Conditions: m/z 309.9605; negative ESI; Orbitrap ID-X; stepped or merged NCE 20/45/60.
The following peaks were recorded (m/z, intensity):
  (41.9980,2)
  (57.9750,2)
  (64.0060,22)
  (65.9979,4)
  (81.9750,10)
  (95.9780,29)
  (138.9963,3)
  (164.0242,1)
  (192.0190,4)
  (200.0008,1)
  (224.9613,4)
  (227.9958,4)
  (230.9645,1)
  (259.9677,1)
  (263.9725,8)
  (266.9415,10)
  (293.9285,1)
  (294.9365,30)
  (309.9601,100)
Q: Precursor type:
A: [M-H]-
Q: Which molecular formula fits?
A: C12H7Cl2N3OS
Q: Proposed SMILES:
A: CSc1nc(-c2ccc(Cl)cc2Cl)[nH]c(=O)c1C#N
Q: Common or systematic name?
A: 2-(2,4-dichlorophenyl)-4-hydroxy-6-(methylsulfanyl)-5-pyrimidinecarbonitrile
